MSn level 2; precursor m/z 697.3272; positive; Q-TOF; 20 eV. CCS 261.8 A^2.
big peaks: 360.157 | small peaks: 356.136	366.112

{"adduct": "[2M+Na]+", "neutral_mass": "337.1678", "formula": "C21H23NO3", "fragments": "360.157 C21H23NNaO3+"}
